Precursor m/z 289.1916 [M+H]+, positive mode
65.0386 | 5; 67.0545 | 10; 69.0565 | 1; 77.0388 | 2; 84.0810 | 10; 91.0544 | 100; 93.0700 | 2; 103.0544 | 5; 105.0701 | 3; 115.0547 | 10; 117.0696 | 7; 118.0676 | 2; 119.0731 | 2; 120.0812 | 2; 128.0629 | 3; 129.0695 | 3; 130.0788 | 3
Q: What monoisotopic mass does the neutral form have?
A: 288.1838
Q: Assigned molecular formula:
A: C17H24N2O2
Q: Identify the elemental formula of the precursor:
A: C17H25N2O2+
Q: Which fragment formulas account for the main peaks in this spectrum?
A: 117.0696 C9H9+; 115.0547 C9H7+; 91.0544 C7H7+; 84.0810 C5H10N+; 67.0545 C5H7+
Q: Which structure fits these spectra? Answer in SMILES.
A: O=C(NCC1(O)CCC1)NC(Cc1ccccc1)C1CC1
Q: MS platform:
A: Bruker timsTOF Pro 2
Q: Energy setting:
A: 60 eV
Q: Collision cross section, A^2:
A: 167.1
